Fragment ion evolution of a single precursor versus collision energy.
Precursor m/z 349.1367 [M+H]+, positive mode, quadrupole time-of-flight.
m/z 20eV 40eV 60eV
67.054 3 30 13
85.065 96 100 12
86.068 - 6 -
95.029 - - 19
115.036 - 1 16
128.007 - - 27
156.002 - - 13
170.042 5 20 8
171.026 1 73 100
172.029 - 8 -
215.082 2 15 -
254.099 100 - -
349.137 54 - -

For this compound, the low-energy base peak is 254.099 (C13H14F2NO2+) and the high-energy base peak is 171.026 (C8H5F2O2+).
formula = C18H18F2N2O3
smiles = COc1cc(F)c(C(=O)N(CC2CCCO2)c2ccncc2)c(F)c1
